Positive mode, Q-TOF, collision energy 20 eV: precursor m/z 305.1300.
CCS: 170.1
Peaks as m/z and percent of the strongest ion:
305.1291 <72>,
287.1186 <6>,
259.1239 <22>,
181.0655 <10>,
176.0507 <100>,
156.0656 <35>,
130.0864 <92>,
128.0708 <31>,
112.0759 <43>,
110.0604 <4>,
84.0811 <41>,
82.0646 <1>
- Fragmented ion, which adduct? [M+H]+
- Molecular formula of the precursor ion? C16H18FN2O3+
- What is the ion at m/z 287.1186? C16H16FN2O2+
- Neutral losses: H2O (water) to 287.1186, CH2O2 (formic acid (or H2O + CO)) to 259.1239
- State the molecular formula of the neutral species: C16H17FN2O3
- Please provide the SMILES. Cc1ccc(F)c2[nH]c(C(=O)N3CCC(C)(C(=O)O)C3)cc12
